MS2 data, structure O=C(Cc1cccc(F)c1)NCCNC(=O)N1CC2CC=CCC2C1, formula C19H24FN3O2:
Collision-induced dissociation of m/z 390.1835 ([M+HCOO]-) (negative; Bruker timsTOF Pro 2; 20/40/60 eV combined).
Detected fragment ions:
  344.1789; 100 [C19H23FN3O2-]
  234.1260; 9
  221.0735; 42 [C11H10FN2O2-]
  109.0462; 34 [C7H6F-]
